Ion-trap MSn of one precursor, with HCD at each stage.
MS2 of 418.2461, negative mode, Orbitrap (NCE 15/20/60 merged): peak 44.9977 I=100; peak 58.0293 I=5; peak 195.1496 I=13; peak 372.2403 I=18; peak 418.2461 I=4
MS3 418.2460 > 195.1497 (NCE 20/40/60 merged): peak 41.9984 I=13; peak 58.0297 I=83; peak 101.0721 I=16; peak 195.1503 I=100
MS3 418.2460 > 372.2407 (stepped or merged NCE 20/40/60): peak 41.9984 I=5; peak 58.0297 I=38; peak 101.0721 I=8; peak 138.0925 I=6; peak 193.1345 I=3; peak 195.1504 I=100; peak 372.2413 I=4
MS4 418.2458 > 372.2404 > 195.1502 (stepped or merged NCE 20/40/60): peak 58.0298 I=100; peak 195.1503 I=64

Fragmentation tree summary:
C21H32N5O4- -(C10H13N3O3)-> C11H19N2O-
C21H32N5O4- -(CH2O2)-> C20H30N5O2- -(C9H11N3O)-> C11H19N2O-
1. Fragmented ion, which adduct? [M+HCOO]-
2. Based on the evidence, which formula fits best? C20H31N5O2
3. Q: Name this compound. 1-acetyl-N-({5H,6H,7H,8H-imidazo[1,2-a]pyridin-3-yl}methyl)-1,4-diazaspiro[5.5]undecane-4-carboxamide
4. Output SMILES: CC(=O)N1CCN(C(=O)NCc2cnc3n2CCCC3)CC12CCCCC2
